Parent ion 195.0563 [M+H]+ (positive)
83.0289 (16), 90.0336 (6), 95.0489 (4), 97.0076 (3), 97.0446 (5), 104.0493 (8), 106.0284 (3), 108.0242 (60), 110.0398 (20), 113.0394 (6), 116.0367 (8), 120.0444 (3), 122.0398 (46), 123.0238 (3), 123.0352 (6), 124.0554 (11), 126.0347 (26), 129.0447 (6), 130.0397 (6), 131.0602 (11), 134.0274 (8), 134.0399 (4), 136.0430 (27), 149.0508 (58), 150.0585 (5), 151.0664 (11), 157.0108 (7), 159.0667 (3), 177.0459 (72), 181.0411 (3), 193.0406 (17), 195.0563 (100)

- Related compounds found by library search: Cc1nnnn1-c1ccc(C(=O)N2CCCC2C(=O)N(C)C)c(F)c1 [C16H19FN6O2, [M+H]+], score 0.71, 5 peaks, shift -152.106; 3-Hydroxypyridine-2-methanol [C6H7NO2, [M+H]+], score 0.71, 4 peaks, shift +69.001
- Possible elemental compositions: C9H7FN2O2 (-0.7 ppm), C10H11O2P (-3.3 ppm), C11H11ClO (-4.2 ppm); 4 CHNOPSFCl formulas within 5 ppm
- Elemental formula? C9H7FN2O2
- Molecular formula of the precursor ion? C9H8FN2O2+
- Write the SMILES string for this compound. Cn1ncc2ccc(F)c(C(=O)O)c21
- Which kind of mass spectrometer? Orbitrap ID-X
- Collision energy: NCE 45%
